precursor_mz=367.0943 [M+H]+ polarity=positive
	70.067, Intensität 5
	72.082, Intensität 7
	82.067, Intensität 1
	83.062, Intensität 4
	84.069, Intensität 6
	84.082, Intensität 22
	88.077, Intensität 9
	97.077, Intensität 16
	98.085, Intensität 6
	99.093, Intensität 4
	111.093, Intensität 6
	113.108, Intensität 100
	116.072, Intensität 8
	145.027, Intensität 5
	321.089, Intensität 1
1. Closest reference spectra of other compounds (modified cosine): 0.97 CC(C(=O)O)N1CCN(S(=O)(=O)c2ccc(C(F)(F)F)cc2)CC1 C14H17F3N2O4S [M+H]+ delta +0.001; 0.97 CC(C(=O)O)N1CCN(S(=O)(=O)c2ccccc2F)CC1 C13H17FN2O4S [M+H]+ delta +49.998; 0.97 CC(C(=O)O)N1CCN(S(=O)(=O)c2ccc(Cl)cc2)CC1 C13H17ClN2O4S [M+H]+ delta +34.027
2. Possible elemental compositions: C15H21F2O4PS (+1.1 ppm), C19H14F4O3 (-2.4 ppm), C14H17F3N2O4S (+2.5 ppm), C12H20ClN4O5P (+2.8 ppm); 151 CHNOPSFCl formulas within 10 ppm
3. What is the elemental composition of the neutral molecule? C14H17F3N2O4S
4. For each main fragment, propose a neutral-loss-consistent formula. 116.072 C5H10NO2+, 113.108 C6H13N2+, 98.085 C5H10N2+, 97.077 C5H9N2+, 88.077 C4H10NO+, 84.082 C5H10N+, 84.069 C4H8N2+, 72.082 C4H10N+
5. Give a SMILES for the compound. CC(C(=O)O)N1CCN(S(=O)(=O)c2cccc(C(F)(F)F)c2)CC1
6. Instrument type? Bruker timsTOF Pro 2
7. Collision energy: 60 eV
8. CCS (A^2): 182.0
